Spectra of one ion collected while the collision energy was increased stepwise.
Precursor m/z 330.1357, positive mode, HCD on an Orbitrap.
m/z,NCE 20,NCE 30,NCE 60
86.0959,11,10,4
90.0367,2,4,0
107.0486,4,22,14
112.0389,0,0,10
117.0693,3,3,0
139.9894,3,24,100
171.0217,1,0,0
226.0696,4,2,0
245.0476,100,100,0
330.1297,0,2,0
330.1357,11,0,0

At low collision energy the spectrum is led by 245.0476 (C13H10ClN2O+); at high energy, 139.9894 (C6H3ClNO+) takes over.
{"adduct": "[M+H]+", "fragments": "245.0476 C13H10ClN2O+; 139.9894 C6H3ClNO+; 86.0959 C5H12N+", "formula": "C18H20ClN3O", "smiles": "O=C(Nc1ccc(CN2CCCCC2)cc1)c1cccnc1Cl", "name": "2-chloro-N-[4-(1-piperidinylmethyl)phenyl]nicotinamide"}
